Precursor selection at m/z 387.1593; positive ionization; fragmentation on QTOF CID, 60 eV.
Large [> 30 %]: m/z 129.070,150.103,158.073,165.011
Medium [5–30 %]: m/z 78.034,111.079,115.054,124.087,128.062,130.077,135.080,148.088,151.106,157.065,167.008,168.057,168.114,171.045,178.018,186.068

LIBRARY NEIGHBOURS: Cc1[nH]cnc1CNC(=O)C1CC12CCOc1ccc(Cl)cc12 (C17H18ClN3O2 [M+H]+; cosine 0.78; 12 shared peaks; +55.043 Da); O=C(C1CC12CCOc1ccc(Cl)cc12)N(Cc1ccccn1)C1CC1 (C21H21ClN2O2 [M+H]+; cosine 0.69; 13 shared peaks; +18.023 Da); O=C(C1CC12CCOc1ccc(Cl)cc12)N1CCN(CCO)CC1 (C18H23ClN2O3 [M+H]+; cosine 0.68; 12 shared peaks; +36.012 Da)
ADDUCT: [M+H]+
CANDIDATE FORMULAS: C20H23ClN4O2 (+2.8 ppm), C17H29ClF2O3S (+6.8 ppm), C21H26N2OS2 (+8.7 ppm); 112 CHNOPSFCl formulas within 10 ppm
FORMULA: C20H23ClN4O2
FRAGMENTS: 165.011 C9H6ClO+; 157.065 C11H9O+; 150.103 C8H12N3+; 130.077 C10H10+; 129.070 C10H9+; 124.087 C6H10N3+; 111.079 C7H11O+; 78.034 C5H4N+
SMILES: CCc1nc2n(n1)CC(NC(=O)C1CC13CCOc1ccc(Cl)cc13)CC2
